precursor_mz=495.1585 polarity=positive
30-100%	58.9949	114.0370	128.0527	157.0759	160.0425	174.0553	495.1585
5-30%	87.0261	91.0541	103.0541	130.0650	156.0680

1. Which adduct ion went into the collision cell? [M+H]+
2. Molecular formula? C26H26N2O6S
3. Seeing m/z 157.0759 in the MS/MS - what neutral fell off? C16H18O6S
4. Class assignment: Amino acids, peptides, and analogues
5. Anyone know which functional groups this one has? carboxylic acid, ester, amide, lactam, thioether, benzene ring
6. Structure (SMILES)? CC1(C)SC2C(NC(=O)C(C(=O)Oc3ccc4c(c3)CCC4)c3ccccc3)C(=O)N2C1C(=O)O
7. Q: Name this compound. Carindacillin
8. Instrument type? Orbitrap ID-X, MSn scans merged into one pseudo-MS2
9. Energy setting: merged NCE 20/40/45/60
